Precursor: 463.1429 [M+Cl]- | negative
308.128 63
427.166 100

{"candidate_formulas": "C26H24N2O4 (-0.3 ppm), C15H29FN4O7S (-1.4 ppm), C29H23F3 (-3.9 ppm), C23H31ClF2OS (-4.0 ppm), C13H30Cl2N10S (-4.1 ppm); 88 CHNOPSFCl formulas within 5 ppm", "formula": "C26H24N2O4", "fragments": "427.166 C26H23N2O4-, 308.128 C19H18NO3-", "instrument": "Orbitrap ID-X", "collision_energy": "15% (normalized)"}
